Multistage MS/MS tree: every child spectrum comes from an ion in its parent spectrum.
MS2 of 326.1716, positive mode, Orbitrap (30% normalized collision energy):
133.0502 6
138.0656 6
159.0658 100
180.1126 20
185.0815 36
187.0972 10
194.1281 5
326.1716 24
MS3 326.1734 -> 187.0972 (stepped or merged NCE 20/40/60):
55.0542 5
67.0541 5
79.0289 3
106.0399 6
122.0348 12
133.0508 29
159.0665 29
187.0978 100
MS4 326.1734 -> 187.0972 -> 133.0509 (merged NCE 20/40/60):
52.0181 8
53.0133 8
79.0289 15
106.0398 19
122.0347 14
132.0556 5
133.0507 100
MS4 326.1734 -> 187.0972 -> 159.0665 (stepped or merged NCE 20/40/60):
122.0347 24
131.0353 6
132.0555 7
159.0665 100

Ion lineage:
C16H20N7O+ -(C6H9N3O)-> C10H11N4+ -(C4H6)-> C6H5N4+
C16H20N7O+ -(C6H9N3O)-> C10H11N4+ -(C2H4)-> C8H7N4+
{"adduct": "[M+H]+", "formula": "C16H19N7O", "smiles": "c1cnc(N2CCC(c3nn(C)c(=O)n3C3CC3)CC2)nc1C#N"}
